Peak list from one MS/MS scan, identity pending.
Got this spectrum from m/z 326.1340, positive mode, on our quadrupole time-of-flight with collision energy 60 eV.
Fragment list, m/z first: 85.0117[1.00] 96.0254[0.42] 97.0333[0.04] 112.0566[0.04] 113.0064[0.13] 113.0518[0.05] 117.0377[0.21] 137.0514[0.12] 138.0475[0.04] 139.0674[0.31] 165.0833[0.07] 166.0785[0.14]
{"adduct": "[M+H]+", "formula": "C15H20FN3O2S", "smiles": "COC1(C(=O)N2CCN(c3cccc(F)n3)CC2)CCSC1"}
